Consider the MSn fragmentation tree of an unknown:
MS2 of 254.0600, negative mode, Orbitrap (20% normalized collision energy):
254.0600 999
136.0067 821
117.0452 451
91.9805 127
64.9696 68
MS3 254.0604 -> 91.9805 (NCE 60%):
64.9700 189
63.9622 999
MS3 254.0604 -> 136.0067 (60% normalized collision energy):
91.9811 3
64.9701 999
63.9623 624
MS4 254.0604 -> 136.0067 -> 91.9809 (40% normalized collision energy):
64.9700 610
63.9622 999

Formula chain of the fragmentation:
C10H12N3O3S- -(C9H10N2O)-> CH2NO2S-
C10H12N3O3S- -(C7H6N2)-> C3H6NO3S- -(C2H4O)-> CH2NO2S-
{"adduct": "[M-H]-", "formula": "C10H13N3O3S", "smiles": "CC(O)CNS(=O)(=O)c1c[nH]c2ncccc12"}
